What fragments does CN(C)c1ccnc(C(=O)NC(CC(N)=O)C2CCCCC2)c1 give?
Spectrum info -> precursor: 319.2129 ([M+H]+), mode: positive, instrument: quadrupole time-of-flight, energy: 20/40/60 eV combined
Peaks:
95.0862 7 C7H11+
121.0766 69 C7H9N2+
149.0728 12 C8H9N2O+
166.0982 51 C8H12N3O+
242.1657 8 C15H20N3+
260.1762 61 C15H22N3O+
302.1870 44 C17H24N3O2+
319.2137 100 C17H27N4O2+
